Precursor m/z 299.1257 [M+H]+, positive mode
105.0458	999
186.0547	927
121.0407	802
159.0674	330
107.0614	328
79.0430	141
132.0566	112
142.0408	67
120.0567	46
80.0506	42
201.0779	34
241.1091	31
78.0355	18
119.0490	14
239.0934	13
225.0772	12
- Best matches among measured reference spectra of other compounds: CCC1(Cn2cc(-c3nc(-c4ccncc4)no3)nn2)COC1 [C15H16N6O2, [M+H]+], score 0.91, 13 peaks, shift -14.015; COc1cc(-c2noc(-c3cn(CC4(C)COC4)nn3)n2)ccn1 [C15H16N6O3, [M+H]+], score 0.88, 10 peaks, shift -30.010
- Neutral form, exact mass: 298.1178
- From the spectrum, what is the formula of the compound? C14H14N6O2
- Give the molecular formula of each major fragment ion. 132.0566 C7H6N3+; 121.0407 C6H5N2O+; 107.0614 C6H7N2+; 105.0458 C6H5N2+; 79.0430 C5H5N+
- Moieties: pyridine
- SMILES: CC1(Cn2cc(-c3nc(-c4ccncc4)no3)nn2)COC1
- Instrument: Bruker timsTOF Pro 2
- Collision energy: 40 eV
- CCS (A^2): 182.8
